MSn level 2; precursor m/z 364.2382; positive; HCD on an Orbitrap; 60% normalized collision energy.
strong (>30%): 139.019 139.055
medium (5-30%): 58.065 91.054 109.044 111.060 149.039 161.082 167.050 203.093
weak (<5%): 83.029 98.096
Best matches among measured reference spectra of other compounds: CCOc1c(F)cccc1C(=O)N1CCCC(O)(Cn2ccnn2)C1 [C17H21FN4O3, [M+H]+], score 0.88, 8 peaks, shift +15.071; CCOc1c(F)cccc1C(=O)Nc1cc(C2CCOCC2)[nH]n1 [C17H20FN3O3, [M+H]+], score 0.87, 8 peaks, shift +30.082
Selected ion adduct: [M+H]+
Neutral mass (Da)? 363.2322
Which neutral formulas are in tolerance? C23H29N3O (-0.4 ppm), C15H31ClFN7 (-1.2 ppm), C10H28F3N9O2 (-2.4 ppm), C18H29F4N3 (+3.2 ppm), C20H30FN3O2 (-3.5 ppm); 10 CHNOPSFCl formulas within 5 ppm
Chemical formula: C20H30FN3O2
Which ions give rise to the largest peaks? 203.093 C12H13NO2+; 167.050 C9H8FO2+; 149.039 C9H6FO+; 139.055 C8H8FO+; 139.019 C7H4FO2+; 109.044 C7H6F+; 91.054 C7H7+; 58.065 C3H8N+
Equivalents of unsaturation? 7
Identify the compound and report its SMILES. CCOc1c(F)cccc1C(=O)N1CCC(CN2CCN(C)CC2)CC1
